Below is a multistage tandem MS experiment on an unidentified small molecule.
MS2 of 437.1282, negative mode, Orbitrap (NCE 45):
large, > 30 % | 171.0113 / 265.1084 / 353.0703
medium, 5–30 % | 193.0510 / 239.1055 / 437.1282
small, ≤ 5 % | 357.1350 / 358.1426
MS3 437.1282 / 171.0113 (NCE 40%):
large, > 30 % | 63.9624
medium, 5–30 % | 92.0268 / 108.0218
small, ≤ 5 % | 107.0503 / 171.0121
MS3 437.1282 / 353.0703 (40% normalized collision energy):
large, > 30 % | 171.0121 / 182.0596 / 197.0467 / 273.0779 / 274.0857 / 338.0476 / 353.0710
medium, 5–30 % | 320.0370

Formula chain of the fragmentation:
C22H21N4O4S-, minus C15H14N4O gives C7H7O3S-
C22H21N4O4S-, minus C5H8O gives C17H13N4O3S-
What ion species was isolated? [M-H]-
Molecular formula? C22H22N4O4S
Inferred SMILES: COc1ccc(S(=O)(=O)c2c(N)n(CC3CCCO3)c3nc4ccccc4nc23)cc1
